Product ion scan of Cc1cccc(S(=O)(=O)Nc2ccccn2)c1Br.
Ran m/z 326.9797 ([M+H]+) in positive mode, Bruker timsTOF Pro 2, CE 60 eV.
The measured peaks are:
x=94.0538 y=999; x=90.0471 y=916; x=89.0394 y=807; x=168.9654 y=529; x=183.0917 y=372; x=181.0773 y=354; x=168.0694 y=196; x=67.0431 y=181
Collision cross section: 157.8
